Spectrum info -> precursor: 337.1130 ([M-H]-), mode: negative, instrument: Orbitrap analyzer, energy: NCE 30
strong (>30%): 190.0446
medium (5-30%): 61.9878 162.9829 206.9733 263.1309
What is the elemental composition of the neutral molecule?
C18H18N4OS
Formula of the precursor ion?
C18H17N4OS-
Which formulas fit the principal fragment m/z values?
190.0446 C9H8N3S-
Which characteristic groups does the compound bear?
amide; thioether; benzene ring
Please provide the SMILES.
Cc1ccc(NC(=O)CSc2nnc(-c3ccccc3)n2C)cc1
